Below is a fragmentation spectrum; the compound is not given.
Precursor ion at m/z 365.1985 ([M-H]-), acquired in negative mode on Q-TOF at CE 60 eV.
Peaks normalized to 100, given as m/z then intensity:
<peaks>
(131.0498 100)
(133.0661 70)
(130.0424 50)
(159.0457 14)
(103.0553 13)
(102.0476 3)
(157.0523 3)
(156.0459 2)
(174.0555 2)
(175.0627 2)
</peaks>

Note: [M-H]- assumed; M = 365.1985 + 1.0073 = 366.2058 Da.
Accurate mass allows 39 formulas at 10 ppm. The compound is C21H26N4O2 (+0.5 ppm, 11 rings plus double bonds).
Top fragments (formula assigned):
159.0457 C10H7O2-, loss of C11H18N4
133.0661 C9H9O-, loss of C12H16N4O
131.0498 C9H7O-, loss of C12H18N4O
130.0424 C7H4N3-, loss of C14H21NO2
103.0553 C8H7-, loss of C13H18N4O2
Putative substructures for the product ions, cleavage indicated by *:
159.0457 *C(=O)C1CCc2cccc(O)c21
133.0661 *C1CCc2cccc(O)c21
131.0498 *C1CCc2cccc(O)c21
Identification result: 7-hydroxy-N-{[2-(4-methylpiperazin-1-yl)pyridin-3-yl]methyl}-2,3-dihydro-1H-indene-1-carboxamide (C21H26N4O2) with SMILES CN1CCN(c2ncccc2CNC(=O)C2CCc3cccc(O)c32)CC1.
Isomers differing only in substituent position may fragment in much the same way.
